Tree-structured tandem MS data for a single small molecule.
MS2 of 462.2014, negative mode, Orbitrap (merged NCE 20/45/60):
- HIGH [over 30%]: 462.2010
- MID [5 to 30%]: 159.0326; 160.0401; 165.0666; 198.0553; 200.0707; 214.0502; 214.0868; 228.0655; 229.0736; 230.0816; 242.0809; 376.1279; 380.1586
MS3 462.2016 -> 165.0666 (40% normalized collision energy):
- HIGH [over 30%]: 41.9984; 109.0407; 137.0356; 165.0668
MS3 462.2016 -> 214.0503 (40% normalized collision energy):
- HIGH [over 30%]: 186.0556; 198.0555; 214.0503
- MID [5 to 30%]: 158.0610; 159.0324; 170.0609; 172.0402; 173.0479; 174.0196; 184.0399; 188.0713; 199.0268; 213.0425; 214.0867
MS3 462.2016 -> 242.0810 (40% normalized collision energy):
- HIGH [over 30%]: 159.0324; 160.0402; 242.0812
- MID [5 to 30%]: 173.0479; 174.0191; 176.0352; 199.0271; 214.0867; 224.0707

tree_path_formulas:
C26H28N3O5- -(C18H19NO3)-> C8H9N2O2-
C26H28N3O5- -(C14H20N2O2)-> C12H8NO3-
C26H28N3O5- -(C12H16N2O2)-> C14H12NO3-
1. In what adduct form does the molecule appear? [M-H]-
2. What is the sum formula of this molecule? C26H29N3O5
3. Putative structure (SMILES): CC1(C)C=Cc2c(ccc3c2[N+]([O-])=C2C3(O)CC34NC(=O)C5(CCCN5C3=O)CC4C2(C)C)O1
4. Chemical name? (-)-Notoamide U
5. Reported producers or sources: Aspergillus versicolor, Aspergillus taichungensis, among others
